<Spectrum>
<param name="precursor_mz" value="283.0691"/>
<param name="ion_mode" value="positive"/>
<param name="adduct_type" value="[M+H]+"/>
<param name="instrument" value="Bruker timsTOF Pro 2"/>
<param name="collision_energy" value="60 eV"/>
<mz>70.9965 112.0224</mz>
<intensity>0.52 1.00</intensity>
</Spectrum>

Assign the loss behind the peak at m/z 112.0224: C6H9N3OS. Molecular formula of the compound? C11H14N4OS2. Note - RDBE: 7. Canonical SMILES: Cc1nc(CNC(=O)NCc2csc(C)n2)cs1.
